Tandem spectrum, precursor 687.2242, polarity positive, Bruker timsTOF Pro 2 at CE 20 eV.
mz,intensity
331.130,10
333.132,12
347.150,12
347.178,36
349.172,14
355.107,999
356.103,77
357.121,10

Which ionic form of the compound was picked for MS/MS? [2M+Na]+. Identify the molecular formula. C17H17FN2O4. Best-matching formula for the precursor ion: C34H34F2N4NaO8+.
